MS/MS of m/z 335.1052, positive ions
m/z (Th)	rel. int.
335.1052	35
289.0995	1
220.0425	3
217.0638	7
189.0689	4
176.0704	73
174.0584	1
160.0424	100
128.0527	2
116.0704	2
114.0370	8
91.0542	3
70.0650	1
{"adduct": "[M+H]+", "neutral_mass": "334.0987", "formula": "C16H18N2O4S", "fragments": "217.0638 C8H13N2O3S+; 189.0689 C7H13N2O2S+; 176.0704 C10H10NO2+; 160.0424 C6H10NO2S+; 114.0370 C5H8NS+", "rdbe": "9", "np_class": "Amino acids and Peptides / β-lactams", "smiles": "CC1(C)SC2C(NC(=O)Cc3ccccc3)C(=O)N2C1C(=O)O", "name": "penicillin g", "main_family": "Trichocomaceae", "instrument": "Orbitrap ID-X", "collision_energy": "20% (normalized)"}
